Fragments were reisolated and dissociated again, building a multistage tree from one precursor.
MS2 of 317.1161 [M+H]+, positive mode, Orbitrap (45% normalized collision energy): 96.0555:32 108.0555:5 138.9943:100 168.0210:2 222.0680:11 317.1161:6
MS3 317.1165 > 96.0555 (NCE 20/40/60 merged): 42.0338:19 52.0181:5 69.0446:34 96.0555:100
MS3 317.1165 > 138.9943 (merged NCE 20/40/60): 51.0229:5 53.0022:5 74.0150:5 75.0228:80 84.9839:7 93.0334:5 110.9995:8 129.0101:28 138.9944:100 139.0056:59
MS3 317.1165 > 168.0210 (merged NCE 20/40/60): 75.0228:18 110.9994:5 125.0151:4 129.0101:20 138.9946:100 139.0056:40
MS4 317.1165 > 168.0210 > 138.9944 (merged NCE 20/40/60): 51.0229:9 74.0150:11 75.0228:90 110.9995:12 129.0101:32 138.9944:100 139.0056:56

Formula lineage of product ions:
C16H18ClN4O+ -(C12H12ClNO)-> C4H6N3+
C16H18ClN4O+ -(C9H14N4)-> C7H4ClO+
C16H18ClN4O+ -(C8H11N3)-> C8H7ClNO+ -(CH3N)-> C7H4ClO+
Formula	C16H17ClN4O
Smiles	O=C(c1ccccc1Cl)N1CCC(Nc2ccncn2)CC1
